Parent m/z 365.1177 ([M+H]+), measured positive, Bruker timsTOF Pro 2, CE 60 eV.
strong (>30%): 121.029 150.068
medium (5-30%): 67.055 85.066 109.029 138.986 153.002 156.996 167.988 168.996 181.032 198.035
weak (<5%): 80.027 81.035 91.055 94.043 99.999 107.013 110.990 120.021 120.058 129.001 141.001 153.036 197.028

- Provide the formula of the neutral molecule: C17H20N2O5S
- Ring/double-bond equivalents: 9
- Best-matching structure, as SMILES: O=S(Cc1noc(C2CCOCC2)n1)c1ccc2c(c1)OCCCO2
- Compound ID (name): 3-[(3,4-dihydro-2H-1,5-benzodioxepine-7-sulfinyl)methyl]-5-(oxan-4-yl)-1,2,4-oxadiazole
